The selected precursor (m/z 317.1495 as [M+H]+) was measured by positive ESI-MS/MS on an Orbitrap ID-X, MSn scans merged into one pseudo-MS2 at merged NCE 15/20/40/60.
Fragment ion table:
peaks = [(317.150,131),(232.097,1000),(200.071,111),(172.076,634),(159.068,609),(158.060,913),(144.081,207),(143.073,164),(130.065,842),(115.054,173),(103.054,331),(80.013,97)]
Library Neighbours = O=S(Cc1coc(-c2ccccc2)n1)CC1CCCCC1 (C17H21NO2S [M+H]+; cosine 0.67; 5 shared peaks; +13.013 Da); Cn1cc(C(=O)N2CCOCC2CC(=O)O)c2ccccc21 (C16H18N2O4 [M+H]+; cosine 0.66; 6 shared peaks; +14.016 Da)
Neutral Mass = 316.1423
Candidate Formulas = C17H20N2O4 (-0.3 ppm), C8H22FN6O4P (-0.6 ppm), C9H22ClFN6O3 (-1.2 ppm), C10H26ClN4O3P (-2.8 ppm); 21 CHNOPSFCl formulas within 5 ppm
Formula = C17H20N2O4
Precursor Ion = C17H21N2O4+
Groups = ester, amide, methoxy, primary amine, benzene ring
Smiles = COC(=O)COc1ccc(NC(=O)C(C)CN)c2ccccc12
Name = methyl 2-{[4-(3-amino-2-methylpropanamido)naphthalen-1-yl]oxy}acetate
